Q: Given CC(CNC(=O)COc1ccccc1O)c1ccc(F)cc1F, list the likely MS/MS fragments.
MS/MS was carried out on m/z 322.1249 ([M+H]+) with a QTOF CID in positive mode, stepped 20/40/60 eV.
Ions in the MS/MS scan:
77.0396 7
95.0501 13
107.0501 8
123.0448 10
127.0363 100 C7H5F2+
153.0521 10 C9H7F2+
154.0596 21 C9H8F2+
155.0676 25 C9H9F2+
172.0941 10 C9H12F2N+
184.0942 9 C10H12F2N+
212.0891 10 C11H12F2NO+
322.1256 66 C17H18F2NO3+
